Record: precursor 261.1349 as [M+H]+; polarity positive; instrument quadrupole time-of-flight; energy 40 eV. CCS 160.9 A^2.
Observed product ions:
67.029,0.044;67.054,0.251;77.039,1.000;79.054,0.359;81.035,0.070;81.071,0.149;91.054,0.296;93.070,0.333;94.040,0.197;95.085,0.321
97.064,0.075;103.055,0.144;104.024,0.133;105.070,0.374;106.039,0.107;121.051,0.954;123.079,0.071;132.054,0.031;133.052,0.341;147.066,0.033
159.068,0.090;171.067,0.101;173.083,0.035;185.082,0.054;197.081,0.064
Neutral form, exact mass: 260.1273. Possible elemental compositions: C13H16N4O2 (+1.1 ppm), C8H19F3N4S (-2.4 ppm), C10H17FN4O3 (-3.2 ppm), C12H20O6 (+6.3 ppm); 11 CHNOPSFCl formulas within 10 ppm. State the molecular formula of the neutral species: C13H16N4O2. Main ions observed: 133.052 C6H5N4+; 121.051 C5H5N4+; 105.070 C8H9+; 95.085 C7H11+; 93.070 C7H9+; 91.054 C7H7+; 79.054 C6H7+; 77.039 C6H5+. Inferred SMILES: N#Cc1cnc(NC2CC(O)C23CCOCC3)cn1. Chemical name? 5-{[(1R,3R)-3-hydroxy-7-oxaspiro[3.5]nonan-1-yl]amino}pyrazine-2-carbonitrile.
